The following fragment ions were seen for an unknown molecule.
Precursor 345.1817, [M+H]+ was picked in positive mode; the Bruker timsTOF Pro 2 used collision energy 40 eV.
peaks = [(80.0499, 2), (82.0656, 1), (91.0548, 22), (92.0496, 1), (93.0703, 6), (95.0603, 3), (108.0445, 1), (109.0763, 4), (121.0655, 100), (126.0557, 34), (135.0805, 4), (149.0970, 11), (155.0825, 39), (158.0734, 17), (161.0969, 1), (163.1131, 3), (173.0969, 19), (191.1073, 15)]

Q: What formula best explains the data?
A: C19H24N2O4
Q: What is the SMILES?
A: COc1ccccc1CC(C)CC(=O)N1CC(c2cc(CO)on2)C1
